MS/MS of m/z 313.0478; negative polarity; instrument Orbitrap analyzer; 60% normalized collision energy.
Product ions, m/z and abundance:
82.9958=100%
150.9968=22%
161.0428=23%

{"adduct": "[M-H]-", "precursor_ion": "C16H13N2OS2-", "formula": "C16H14N2OS2", "rdbe": "11", "smiles": "Cc1ccc(C)c(-c2csc(NC(=O)c3cccs3)n2)c1"}
